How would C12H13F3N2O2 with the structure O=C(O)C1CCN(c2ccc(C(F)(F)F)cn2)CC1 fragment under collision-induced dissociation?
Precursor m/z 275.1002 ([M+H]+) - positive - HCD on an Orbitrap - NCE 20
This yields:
"275.100","100" [C12H14F3N2O2+];"257.090","23" [C12H12F3N2O+];"229.095","13" [C11H12F3N2+];"175.048","5" [C7H6F3N2+]
